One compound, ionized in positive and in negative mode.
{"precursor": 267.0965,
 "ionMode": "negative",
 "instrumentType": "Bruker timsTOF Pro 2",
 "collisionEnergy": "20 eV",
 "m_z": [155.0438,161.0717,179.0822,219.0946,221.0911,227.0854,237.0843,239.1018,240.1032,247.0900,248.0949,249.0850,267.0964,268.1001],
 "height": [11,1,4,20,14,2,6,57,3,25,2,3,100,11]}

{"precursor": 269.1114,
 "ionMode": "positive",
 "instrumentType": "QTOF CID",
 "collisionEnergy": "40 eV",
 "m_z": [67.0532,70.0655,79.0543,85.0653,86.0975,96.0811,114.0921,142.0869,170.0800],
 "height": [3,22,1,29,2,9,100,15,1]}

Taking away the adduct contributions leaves 268.1038 from 267.0965 as [M-H]-; 268.1041 from 269.1114 as [M+H]+.
formula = C10H15F3N2O3
fragments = from the [M-H]- precursor, 247.0900 C10H13F2N2O3-, 239.1018 C9H14F3N2O2-, 221.0911 C9H12F3N2O-, 219.0946 C9H13F2N2O2-, 155.0438 C4H6F3N2O-
smiles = O=C(CN1CCCCC(O)C1=O)NCC(F)(F)F
